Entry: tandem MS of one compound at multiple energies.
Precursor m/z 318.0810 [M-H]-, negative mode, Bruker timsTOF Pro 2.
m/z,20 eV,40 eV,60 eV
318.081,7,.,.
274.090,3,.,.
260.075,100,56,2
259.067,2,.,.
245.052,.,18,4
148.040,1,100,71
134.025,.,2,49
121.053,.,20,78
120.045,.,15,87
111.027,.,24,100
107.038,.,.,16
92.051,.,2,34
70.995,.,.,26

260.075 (C14H14NO2S-) dominates at low energy and 111.027 (C6H7S-) at high energy.
1. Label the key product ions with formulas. 260.075 C14H14NO2S-; 245.052 C13H11NO2S-; 148.040 C8H6NO2-; 134.025 C7H4NO2-; 121.053 C7H7NO-; 120.045 C7H6NO-; 111.027 C6H7S-; 92.051 C6H6N-
2. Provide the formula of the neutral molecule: C16H17NO4S
3. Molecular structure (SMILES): Cc1cc(C)c(C(=O)Nc2ccc(OCC(=O)O)cc2C)s1
